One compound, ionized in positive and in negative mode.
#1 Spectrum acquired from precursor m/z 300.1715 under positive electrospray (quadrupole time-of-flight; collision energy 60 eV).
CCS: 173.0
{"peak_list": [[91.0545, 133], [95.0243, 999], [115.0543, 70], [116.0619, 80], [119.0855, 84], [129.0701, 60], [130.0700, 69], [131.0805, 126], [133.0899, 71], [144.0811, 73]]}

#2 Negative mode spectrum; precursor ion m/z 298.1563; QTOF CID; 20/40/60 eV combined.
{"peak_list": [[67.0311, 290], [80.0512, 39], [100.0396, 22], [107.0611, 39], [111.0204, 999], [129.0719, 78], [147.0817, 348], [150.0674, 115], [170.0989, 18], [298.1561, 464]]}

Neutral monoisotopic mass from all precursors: 299.1642 from 300.1715 as [M+H]+, 299.1636 from 298.1563 as [M-H]-.
{"formula": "C17H21N3O2", "fragments": "from the [M-H]- precursor, 150.0674 C7H8N3O-, 147.0817 C10H11O-, 129.0719 C10H9-, 80.0512 C5H6N-, 67.0311 C3H3N2-", "smiles": "Cc1ccc(C)c(C2CN(C(=O)c3cc[nH]n3)C(C)CO2)c1", "name": "2-(2,5-dimethylphenyl)-5-methyl-4-(1H-pyrazole-3-carbonyl)morpholine"}
